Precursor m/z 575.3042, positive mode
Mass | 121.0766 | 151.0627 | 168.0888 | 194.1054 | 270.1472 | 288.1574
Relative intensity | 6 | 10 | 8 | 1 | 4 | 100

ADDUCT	[2M+H]+
FORMULA	C13H17N7O
FRAGMENTS	288.1574 C13H18N7O+, 270.1472 C13H16N7+, 168.0888 C6H10N5O+, 151.0627 C6H7N4O+, 121.0766 C7H9N2+
SMILES	C1CCNc2nc(C(=O)N3CCCc4n[nH]cc4C3)nn21
INSTRUMENT	Bruker timsTOF Pro 2
COLLISION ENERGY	stepped 20/40/60 eV
CCS	222.3
